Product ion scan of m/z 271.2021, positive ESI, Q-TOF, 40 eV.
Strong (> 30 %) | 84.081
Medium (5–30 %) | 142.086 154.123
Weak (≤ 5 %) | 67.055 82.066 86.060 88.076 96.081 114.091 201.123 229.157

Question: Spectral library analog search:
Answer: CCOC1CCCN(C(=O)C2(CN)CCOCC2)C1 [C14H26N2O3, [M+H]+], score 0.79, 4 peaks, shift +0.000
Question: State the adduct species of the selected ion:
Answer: [M+H]+
Question: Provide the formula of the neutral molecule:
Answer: C14H26N2O3
Question: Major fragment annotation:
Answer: 154.123 C9H16NO+; 142.086 C7H12NO2+; 86.060 C4H8NO+; 84.081 C5H10N+
Question: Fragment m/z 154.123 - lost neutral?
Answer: C5H11NO2
Question: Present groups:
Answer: amide; tertiary amine; morpholine; pyrrolidine
Question: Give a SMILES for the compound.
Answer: CC(C)OCC(=O)N1CCC(N2CCOCC2)C1C
Question: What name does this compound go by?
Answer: 1-[(2R,3R)-2-methyl-3-(morpholin-4-yl)pyrrolidin-1-yl]-2-(propan-2-yloxy)ethan-1-one
